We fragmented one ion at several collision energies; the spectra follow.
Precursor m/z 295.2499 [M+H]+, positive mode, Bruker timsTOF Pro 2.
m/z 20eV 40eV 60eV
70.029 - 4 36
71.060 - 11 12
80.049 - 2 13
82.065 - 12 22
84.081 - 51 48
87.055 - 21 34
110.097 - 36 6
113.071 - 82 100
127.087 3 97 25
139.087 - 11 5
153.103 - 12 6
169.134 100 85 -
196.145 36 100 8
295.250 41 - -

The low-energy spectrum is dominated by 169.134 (C9H17N2O+), the high-energy spectrum by 113.071 (C5H9N2O+).
Major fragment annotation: 196.145 C10H18N3O+; 169.134 C9H17N2O+; 153.103 C8H13N2O+; 139.087 C7H11N2O+; 127.087 C6H11N2O+; 113.071 C5H9N2O+; 110.097 C7H12N+; 87.055 C3H7N2O+. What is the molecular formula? C16H30N4O. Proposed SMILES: C1CN(C2CC2)CCN1C(=O)NCCN(C(C)C)C1CC1. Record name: 4-cyclopropyl-N-{2-[cyclopropyl(propan-2-yl)amino]ethyl}piperazine-1-carboxamide.
